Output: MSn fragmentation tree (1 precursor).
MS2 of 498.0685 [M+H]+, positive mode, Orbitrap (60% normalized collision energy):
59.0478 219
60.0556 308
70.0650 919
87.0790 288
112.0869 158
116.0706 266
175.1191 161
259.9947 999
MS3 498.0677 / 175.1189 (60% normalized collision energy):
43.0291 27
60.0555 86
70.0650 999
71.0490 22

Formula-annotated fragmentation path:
C17H20N7O5S3+, minus C11H5N3O3S3 gives C6H15N4O2+
1. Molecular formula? C17H19N7O5S3
2. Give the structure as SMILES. NC(N)=NCCCC(NC(=O)c1sccc1NS(=O)(=O)c1cccc2nsnc12)C(=O)O
